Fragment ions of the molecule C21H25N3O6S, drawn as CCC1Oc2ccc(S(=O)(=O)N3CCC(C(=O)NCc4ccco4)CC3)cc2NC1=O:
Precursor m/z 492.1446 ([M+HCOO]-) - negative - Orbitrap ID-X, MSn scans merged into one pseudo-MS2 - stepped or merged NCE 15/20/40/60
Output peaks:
107.0375 12
117.0219 18
123.0323 9
133.0165 9
147.0689 13
162.0191 9
163.0634 21
175.0634 38
176.0711 22
181.9912 10
185.0021 10
211.0300 9
240.0329 21
255.0439 59
418.1436 11
446.1391 100
